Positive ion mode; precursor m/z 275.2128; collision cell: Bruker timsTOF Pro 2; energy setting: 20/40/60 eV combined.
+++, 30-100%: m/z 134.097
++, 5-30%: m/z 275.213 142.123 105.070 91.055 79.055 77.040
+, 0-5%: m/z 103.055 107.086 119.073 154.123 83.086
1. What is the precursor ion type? [M+H]+
2. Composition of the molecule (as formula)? C17H26N2O
3. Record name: N-cyclohexyl-3-[(3,5-dimethylphenyl)amino]propanamide
4. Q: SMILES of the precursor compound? Cc1cc(C)cc(NCCC(=O)NC2CCCCC2)c1
